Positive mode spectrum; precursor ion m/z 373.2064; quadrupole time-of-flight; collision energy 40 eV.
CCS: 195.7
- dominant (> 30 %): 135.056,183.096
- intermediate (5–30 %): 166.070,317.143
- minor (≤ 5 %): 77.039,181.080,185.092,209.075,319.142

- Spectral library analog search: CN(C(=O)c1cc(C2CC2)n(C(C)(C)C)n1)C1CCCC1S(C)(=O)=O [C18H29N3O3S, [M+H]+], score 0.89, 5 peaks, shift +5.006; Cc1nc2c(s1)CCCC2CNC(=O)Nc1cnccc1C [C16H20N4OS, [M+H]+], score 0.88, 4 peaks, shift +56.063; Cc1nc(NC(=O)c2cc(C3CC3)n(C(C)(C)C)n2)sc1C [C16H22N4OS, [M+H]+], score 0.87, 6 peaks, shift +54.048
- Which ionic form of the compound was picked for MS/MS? [M+H]+
- What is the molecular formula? C20H28N4OS
- Peak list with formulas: 317.143 C16H21N4OS+; 183.096 C9H15N2S+; 181.080 C9H13N2S+; 166.070 C9H12NS+; 135.056 C7H7N2O+
- Molecular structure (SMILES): Cc1cnc(C2CCN(C(=O)c3cc(C4CC4)n(C(C)(C)C)n3)CC2)s1
